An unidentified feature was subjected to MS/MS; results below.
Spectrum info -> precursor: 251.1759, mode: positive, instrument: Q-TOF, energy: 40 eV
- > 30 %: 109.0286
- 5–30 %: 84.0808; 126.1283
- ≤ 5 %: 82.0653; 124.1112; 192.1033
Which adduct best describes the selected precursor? [M+H]+
Mass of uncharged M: 250.1681
Molecular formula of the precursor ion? C14H23N2O2+
For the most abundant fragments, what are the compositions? 126.1283 C8H16N+; 109.0286 C6H5O2+; 84.0808 C5H10N+
Annotation, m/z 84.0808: C5H10N+
Loss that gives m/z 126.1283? C6H7NO2
Which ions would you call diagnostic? 84.0808 = tetrahydropyridinium (piperidine type)
Formula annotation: C14H22N2O2
How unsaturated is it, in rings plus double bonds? 5
Functional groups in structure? amide, tertiary amine, piperidine, furan
Enter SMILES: Cc1occc1C(=O)NC1CCN(C(C)C)CC1
